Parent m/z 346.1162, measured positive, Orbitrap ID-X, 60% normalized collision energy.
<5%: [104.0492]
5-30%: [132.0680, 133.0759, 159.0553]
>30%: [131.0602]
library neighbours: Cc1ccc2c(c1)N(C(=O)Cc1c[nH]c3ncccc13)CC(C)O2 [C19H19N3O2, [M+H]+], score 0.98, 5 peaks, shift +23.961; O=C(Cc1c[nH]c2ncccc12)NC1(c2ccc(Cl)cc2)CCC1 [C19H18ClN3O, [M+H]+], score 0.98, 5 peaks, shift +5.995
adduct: [M+H]+
candidate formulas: C18H14F3N3O (+0.1 ppm), C8H12F5N9O (+1.2 ppm), C9H21Cl2N7O3 (+1.8 ppm), C15H21ClFN3OS (+3.3 ppm); 36 CHNOPSFCl formulas within 5 ppm
formula: C18H14F3N3O
groups: amide; benzene ring; pyridine; trifluoromethyl
smiles: O=C(Cc1c[nH]c2ncccc12)N1CCc2c1cccc2C(F)(F)F
